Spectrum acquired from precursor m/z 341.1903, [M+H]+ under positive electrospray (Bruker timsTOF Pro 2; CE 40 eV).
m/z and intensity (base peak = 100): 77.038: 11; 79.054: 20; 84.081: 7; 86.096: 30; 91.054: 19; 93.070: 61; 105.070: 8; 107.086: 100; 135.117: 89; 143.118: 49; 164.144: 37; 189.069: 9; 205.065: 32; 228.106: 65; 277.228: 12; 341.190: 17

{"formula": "C17H28N2O3S", "groups": "amide; sulfonamide; piperidine", "smiles": "CC1(C)C2CCC13CS(=O)(=O)N(CC(=O)N1CCCCC1)C3C2"}
